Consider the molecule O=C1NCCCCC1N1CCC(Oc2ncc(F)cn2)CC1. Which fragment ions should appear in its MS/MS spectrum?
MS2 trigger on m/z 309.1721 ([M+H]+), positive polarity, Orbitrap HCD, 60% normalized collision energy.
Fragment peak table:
84.0804(100)[C5H10N+] 98.0960(34)[C6H12N+] 113.1069(15)[C6H13N2+] 141.1018(14)[C7H13N2O+] 70.0647(12)[C4H8N+] 86.0960(8)[C5H12N+] 124.1116(7)[C8H14N+] 55.0539(7)[C4H7+] 44.0493(7)[C2H6N+] 96.0803(6)[C6H10N+] 56.0492(6)[C3H6N+]
